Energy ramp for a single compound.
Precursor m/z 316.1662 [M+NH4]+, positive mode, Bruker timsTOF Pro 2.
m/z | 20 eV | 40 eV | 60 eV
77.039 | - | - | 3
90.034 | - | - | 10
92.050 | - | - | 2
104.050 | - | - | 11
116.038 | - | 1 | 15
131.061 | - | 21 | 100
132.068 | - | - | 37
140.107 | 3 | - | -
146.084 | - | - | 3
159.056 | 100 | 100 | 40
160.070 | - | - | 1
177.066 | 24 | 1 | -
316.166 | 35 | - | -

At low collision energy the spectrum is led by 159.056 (C9H7N2O+); at high energy, 131.061 (C8H7N2+) takes over.
Which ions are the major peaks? 177.066 C9H9N2O2+, 159.056 C9H7N2O+, 132.068 C8H8N2+, 131.061 C8H7N2+, 116.038 C7H4N2+, 104.050 C7H6N+
Determine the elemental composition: C17H18N2O3
Q: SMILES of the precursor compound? O=C1OCCN1c1ccc(CNCc2cccc(O)c2)cc1
